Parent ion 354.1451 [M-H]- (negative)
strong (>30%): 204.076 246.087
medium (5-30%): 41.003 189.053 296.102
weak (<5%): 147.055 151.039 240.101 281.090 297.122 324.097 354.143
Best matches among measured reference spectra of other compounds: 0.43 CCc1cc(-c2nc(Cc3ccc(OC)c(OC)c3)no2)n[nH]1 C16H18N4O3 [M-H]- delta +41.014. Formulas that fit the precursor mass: C13H22N7O3P (+0.6 ppm), C13H30N3O2PS2 (+1.9 ppm), C19H21N3O4 (-2.3 ppm), C12H27ClN5O3P (-4.6 ppm); 29 CHNOPSFCl formulas within 5 ppm. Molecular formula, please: C19H21N3O4. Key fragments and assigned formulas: 296.102 C16H14N3O3-; 246.087 C12H12N3O3-; 204.076 C10H10N3O2-. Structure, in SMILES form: COc1ccc(C2=C(C(C)=O)C(C)Nc3c2c(=O)n(C)c(=O)n3C)cc1. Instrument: Orbitrap ID-X. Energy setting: 45% (normalized).
